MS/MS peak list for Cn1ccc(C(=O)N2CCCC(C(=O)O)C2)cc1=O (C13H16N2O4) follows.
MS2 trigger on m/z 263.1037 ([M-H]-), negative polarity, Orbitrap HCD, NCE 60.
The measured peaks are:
41.998 [3] <CNO->
66.034 [6] <C4H4N->
80.050 [97] <C5H6N->
108.045 [100] <C6H6NO->
152.035 [4]
